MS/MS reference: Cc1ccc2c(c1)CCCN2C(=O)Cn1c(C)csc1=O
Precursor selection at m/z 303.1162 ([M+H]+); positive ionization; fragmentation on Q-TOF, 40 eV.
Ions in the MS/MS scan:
large (>30%): 100.022 [C4H6NS+] 128.017 [C5H6NOS+]
medium (5-30%): 73.011 156.012 [C6H6NO2S+]
Ion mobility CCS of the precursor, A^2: 165.0
